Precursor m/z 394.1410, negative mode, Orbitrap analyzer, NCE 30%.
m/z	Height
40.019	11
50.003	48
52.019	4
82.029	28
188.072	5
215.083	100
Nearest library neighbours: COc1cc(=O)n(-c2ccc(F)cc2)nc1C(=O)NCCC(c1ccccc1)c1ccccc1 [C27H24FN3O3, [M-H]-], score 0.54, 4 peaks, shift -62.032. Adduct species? [M-H]-. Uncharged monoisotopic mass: 395.1481. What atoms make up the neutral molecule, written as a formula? C21H21N3O5. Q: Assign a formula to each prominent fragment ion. 215.083 C12H11N2O2-. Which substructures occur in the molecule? amide; methoxy; benzene ring. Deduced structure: COc1cc(NC(=O)c2nn(-c3ccc(C)cc3)c(=O)cc2OC)cc(OC)c1.
